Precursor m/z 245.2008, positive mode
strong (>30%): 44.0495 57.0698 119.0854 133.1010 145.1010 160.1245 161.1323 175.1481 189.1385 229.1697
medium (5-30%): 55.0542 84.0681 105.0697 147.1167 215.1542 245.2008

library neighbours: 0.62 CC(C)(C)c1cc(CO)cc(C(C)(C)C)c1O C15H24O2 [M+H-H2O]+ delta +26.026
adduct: [M+H]+
formula: C16H24N2
precursor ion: C16H25N2+
fragments: 229.1697 C15H21N2+, 189.1385 C12H17N2+, 161.1323 C12H17+, 160.1245 C12H16+, 145.1010 C11H13+, 119.0854 C9H11+, 57.0698 C4H9+, 44.0495 C2H6N+
neutral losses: C4H8 (butene) to 189.1385
diagnostic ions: 57.0698 = butyl cation
rdbe: 6
class: Phenylpropanes
groups: benzene ring
name: xylometazoline
smiles: Cc1cc(C(C)(C)C)cc(C)c1CC1=NCCN1
instrument: Orbitrap ID-X
collision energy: 60% (normalized)
